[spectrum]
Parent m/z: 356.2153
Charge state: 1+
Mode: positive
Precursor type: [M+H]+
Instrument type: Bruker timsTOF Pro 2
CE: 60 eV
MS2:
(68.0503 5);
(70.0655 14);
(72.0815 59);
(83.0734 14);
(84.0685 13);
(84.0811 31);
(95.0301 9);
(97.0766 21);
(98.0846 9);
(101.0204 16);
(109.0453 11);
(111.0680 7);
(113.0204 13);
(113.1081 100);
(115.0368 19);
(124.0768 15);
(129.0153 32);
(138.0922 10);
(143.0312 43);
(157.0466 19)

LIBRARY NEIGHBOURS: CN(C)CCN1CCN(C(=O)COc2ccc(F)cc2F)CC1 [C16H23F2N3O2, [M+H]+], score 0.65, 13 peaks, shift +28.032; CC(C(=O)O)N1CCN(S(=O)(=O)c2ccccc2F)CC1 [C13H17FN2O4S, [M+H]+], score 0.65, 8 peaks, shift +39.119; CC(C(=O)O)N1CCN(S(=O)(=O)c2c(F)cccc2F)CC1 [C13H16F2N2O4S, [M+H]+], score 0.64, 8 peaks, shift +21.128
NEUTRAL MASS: 355.2071
CANDIDATE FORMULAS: C11H27F2N9S (+0.6 ppm), C15H28F3N3O3 (-0.7 ppm), C18H27F2N3O2 (+2.5 ppm), C10H26FN9O4 (-3.3 ppm), C12H29N5O7 (+3.7 ppm); 33 CHNOPSFCl formulas within 10 ppm
FORMULA: C18H27F2N3O2
SMILES: CN(C)CCN1CCN(C(=O)CCCOc2ccc(F)cc2F)CC1
